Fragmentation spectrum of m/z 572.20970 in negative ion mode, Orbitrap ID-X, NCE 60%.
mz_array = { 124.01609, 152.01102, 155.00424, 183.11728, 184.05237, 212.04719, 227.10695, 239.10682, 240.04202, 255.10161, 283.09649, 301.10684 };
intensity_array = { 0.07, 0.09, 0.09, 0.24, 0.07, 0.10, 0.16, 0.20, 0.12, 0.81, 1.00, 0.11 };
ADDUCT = [M-H]-
NEUTRAL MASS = 573.2185
FORMULA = C33H35NO6S
FRAGMENTS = 283.09649 C17H15O4-; 255.10161 C16H15O3-; 240.04202 C14H8O4-; 239.10682 C16H15O2-; 227.10695 C15H15O2-; 212.04719 C13H8O3-; 155.00424 C6H5NO2S-; 152.01102 C7H4O4-
CLASS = Benzene and substituted derivatives / Anilides
GROUPS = amide; sulfone; phenol; benzene ring
SMILES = C(C)(C)(C)c1ccccc1S(=O)(=O)c1ccc(NC(=O)c2cc(Cc3ccccc3C(C)C)c(O)c(O)c2O)cc1
NAME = TW-37
